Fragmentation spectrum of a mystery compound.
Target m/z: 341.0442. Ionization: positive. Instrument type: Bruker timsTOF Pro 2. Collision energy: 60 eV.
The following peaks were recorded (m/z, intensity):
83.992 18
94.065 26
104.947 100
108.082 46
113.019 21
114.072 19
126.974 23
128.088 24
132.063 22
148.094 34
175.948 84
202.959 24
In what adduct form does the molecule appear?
[M+H]+
Formula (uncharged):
C11H14F2N2O4S2
Assigned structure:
CC1CN(S(=O)(=O)c2csnc2C(=O)O)CC(C)C1(F)F
